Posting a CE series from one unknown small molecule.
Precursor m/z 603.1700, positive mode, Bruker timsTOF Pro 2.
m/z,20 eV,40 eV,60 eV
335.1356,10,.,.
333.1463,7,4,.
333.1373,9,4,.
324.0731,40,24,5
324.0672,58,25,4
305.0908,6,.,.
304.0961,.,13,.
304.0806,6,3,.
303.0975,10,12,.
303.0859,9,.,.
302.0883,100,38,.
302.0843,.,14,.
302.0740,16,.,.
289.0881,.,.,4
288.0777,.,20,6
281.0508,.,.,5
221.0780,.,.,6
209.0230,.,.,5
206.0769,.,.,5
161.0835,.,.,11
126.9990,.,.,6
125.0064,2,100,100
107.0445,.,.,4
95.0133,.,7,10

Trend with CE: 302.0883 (C13H20NO3S2+) dominant early, 125.0064 (C6H5OS+) dominant late.
ADDUCT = [2M+H]+
FRAGMENTS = 302.0883 C13H20NO3S2+, 125.0064 C6H5OS+
FORMULA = C13H19NO3S2
SMILES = CCS(=O)(=O)C1CCN(C(=O)c2ccc(C)s2)CC1
